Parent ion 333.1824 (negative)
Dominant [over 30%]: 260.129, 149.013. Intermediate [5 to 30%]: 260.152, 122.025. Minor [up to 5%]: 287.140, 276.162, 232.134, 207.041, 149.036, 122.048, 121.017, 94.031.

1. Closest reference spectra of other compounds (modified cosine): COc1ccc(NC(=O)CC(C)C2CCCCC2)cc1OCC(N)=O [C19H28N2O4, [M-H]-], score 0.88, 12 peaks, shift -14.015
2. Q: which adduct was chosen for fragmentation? [M-H]-
3. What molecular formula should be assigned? C18H26N2O4
4. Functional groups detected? amide; methoxy; benzene ring
5. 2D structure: COc1ccc(NC(=O)CC2CCCC(C)C2)cc1OCC(N)=O
6. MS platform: Bruker timsTOF Pro 2
7. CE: 40 eV
8. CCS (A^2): 189.5
